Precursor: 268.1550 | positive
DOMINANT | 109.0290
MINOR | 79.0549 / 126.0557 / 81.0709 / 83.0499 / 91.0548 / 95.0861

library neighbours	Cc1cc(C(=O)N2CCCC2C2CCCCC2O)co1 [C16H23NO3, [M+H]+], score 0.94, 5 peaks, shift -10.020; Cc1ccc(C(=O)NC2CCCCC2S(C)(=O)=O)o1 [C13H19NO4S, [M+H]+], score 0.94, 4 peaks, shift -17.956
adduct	[M+H]+
candidate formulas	C14H21NO4 (+2.5 ppm), C9H22ClN5O2 (+5.7 ppm), C12H18FN5O (-6.8 ppm), C15H22FNS (+7.6 ppm), C7H18FN7O3 (+8.3 ppm); 12 CHNOPSFCl formulas within 10 ppm
formula	C14H21NO4
groups	amide; alcohol; furan
smiles	C1COCCC1C(CCO)NC(=O)c1ccoc1C
instrument	Bruker timsTOF Pro 2
collision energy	40 eV
ccs	160.8
